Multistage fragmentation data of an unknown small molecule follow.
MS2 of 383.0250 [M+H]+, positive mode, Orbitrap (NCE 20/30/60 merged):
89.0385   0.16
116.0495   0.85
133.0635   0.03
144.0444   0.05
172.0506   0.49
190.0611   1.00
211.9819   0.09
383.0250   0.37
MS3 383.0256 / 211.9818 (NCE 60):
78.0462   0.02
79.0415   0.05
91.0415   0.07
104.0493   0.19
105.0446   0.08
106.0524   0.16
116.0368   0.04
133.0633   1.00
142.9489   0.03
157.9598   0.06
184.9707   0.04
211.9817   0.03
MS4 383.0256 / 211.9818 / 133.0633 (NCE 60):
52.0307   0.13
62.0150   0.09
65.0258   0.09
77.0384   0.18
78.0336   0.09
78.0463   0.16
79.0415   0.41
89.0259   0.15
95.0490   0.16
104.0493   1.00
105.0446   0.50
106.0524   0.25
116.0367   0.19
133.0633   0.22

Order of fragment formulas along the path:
C16H12BrN6O+, minus C9H5N3O gives C7H7BrN3+, minus Br gives C7H7N3+
1. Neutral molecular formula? C16H11BrN6O
2. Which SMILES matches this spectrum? O=C(Nc1n[nH]c2cc(Br)ccc12)c1cc(-c2cccnc2)n[nH]1
